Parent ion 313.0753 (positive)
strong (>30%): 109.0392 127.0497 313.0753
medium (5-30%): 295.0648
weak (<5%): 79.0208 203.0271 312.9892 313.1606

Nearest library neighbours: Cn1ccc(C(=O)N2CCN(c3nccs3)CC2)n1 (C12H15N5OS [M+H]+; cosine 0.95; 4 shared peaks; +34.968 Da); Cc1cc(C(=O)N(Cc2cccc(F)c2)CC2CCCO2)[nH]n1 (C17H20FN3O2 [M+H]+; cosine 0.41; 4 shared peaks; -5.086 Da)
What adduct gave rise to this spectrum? [M+H]+
Formulas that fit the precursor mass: C15H12N4O2S (-0.2 ppm), C13H6F2N8 (-1.0 ppm), C11H15ClF2N2O4 (-2.6 ppm), C9H15Cl2FN6O (+3.8 ppm), C10H7F3N8O (-4.7 ppm); 36 CHNOPSFCl formulas within 5 ppm
Molecular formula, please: C15H12N4O2S
PRECURSOR_FORMULA: C15H13N4O2S+
Name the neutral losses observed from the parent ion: H2O (water) to 295.0648
Functional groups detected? amide; benzene ring; pyrazole; thiazole
Compound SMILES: Cn1ccc(C(=O)Nc2nc3c(s2)COc2ccccc2-3)n1
Which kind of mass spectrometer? Orbitrap ID-X
Which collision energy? 20% (normalized)
